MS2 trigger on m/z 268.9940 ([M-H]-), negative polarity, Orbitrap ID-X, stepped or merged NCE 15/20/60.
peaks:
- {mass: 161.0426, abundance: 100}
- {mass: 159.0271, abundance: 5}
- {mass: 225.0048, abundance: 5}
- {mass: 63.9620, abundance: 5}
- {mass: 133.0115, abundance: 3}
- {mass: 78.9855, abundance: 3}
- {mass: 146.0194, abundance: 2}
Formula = C11H10O4S2
Smiles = CS(=O)(=O)Cc1c(C(=O)O)sc2ccccc12
